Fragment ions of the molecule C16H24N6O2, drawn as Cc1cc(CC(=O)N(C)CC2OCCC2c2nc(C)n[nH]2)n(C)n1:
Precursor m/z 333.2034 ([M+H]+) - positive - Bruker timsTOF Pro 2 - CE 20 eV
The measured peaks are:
strong (>30%): 166.0979 [C8H12N3O+] 197.1402 [C9H17N4O+] 333.2039 [C16H25N6O2+]
medium (5-30%): 137.0713 [C7H9N2O+]
CCS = 180.4
